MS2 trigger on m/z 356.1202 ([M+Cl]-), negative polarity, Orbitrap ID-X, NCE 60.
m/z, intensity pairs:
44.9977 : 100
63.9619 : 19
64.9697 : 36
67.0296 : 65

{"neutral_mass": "321.1511", "candidate_formulas": "C16H23N3O2S (-0.9 ppm), C11H24ClN7S (+1.7 ppm), C18H24ClNO2 (+3.9 ppm); 15 CHNOPSFCl formulas within 5 ppm", "formula": "C16H23N3O2S", "fragments": "67.0296 C3H3N2-, 64.9697 HO2S-, 63.9619 O2S-"}
